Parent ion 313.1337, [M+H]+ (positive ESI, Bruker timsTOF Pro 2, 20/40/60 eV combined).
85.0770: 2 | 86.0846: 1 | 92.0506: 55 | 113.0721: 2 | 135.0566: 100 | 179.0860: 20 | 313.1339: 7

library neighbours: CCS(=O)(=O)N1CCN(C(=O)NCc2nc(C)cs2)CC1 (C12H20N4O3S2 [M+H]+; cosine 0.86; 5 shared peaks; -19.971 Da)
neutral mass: 312.1256
formula: C13H20N4O3S
smiles: CCS(=O)(=O)N1CCN(C(=O)NCc2ccccn2)CC1
name: 4-(ethanesulfonyl)-N-[(pyridin-2-yl)methyl]piperazine-1-carboxamide
